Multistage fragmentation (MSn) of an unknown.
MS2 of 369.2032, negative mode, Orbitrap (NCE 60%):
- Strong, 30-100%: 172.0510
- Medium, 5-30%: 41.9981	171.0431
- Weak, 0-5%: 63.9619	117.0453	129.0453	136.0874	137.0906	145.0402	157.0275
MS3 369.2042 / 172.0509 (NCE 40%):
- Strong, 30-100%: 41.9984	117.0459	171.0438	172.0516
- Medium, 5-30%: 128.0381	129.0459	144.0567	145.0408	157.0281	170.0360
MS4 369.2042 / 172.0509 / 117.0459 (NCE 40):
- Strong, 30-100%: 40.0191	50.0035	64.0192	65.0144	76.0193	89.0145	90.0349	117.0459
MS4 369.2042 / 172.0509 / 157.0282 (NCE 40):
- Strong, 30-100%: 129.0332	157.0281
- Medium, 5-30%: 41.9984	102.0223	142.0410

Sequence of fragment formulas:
C19H25N6O2-, minus C10H19N3O gives C9H6N3O-, minus C2HNO gives C7H5N2-
C19H25N6O2-, minus C10H19N3O gives C9H6N3O-, minus CH3 gives C8H3N3O-
- How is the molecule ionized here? [M-H]-
- Which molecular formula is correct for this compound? C19H26N6O2
- Tentative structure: CCN1CCN(C2CCN(C(=O)Nc3ccc(C)c4cn[nH]c34)CC2)C1=O
